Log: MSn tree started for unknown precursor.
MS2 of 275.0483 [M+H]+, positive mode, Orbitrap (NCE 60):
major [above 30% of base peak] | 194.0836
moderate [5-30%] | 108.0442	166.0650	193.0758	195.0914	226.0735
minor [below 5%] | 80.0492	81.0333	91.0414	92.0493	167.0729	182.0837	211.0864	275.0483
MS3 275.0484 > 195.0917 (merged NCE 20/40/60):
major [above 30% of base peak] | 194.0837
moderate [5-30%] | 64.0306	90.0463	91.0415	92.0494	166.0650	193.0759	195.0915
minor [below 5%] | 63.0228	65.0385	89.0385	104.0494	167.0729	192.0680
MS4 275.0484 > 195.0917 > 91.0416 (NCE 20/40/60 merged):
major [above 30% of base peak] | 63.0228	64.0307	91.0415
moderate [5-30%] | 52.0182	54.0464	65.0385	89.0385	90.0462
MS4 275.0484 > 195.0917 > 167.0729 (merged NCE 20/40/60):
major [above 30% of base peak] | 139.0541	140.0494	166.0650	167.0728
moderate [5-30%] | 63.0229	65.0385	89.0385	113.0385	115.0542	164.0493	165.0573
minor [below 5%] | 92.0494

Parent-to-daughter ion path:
C13H11N2O3S+ -(O3S)-> C13H11N2+ -(CH2N)-> C12H9N+
1. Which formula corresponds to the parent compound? C13H10N2O3S
2. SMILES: O=S(=O)(O)c1ccc2nc(-c3ccccc3)[nH]c2c1
3. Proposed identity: Ensulizole
